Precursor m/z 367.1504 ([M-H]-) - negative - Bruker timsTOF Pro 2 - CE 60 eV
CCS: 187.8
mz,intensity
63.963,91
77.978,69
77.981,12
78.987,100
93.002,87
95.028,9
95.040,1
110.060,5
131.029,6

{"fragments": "93.002 C2H5O2S-, 78.987 CH3O2S-, 63.963 O2S-", "formula": "C18H25FN2O3S", "rdbe": "7", "groups": "urea; benzene ring; pyrrolidine; aryl fluoride", "smiles": "CC1(Cc2ccc(F)cc2)CCCN1C(=O)NC1CCCS(=O)(=O)C1"}
